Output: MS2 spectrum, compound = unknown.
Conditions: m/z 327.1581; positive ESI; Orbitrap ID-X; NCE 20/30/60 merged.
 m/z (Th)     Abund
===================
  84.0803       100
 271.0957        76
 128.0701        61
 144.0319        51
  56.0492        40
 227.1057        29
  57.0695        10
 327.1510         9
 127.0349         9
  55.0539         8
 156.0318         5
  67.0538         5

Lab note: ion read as [M+H]+, so M = 327.1581 - 1.0073 = 326.1508 Da.
Mass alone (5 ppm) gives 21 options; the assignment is C15H23ClN4O2, error -0.4 ppm, RDBE 6.
Identify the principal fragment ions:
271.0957 C11H16ClN4O2+, loss of butene (C4H8)
144.0319 C5H7ClN3+, loss of C10H17NO2
128.0701 C6H10NO2+, loss of C9H14ClN3
84.0803 C5H10N+, loss of C10H14ClN3O2; tetrahydropyridinium (piperidine type)
56.0492 C3H6N+, loss of C12H18ClN3O2
Portions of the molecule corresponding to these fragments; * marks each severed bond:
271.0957 *OC(=O)N1CCC(N(C)c2ncc(Cl)cn2)CC1
144.0319 *N(C)c1ncc(Cl)cn1
84.0803 *C1CCN(*)CC1
All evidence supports C15H23ClN4O2 with the connectivity CN(c1ncc(Cl)cn1)C1CCN(C(=O)OC(C)(C)C)CC1.
